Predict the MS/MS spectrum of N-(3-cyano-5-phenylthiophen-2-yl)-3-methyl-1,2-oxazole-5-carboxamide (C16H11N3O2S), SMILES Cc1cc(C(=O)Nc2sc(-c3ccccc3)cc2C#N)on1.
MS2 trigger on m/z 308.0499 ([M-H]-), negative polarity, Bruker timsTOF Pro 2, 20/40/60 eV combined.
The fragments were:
DOMINANT, > 30 %:
223.0340 [C13H7N2S-] / 308.0502 [C16H10N3O2S-]
INTERMEDIATE, 5–30 %:
165.0461 / 184.0229 [C11H6NS-] / 198.0263 [C11H6N2S-] / 199.0337 [C11H7N2S-] / 281.0400 [C15H9N2O2S-]
MINOR, ≤ 5 %:
140.0508 / 172.0228 [C10H6NS-] / 253.0446 [C14H9N2OS-] / 280.0554 [C15H10N3OS-]
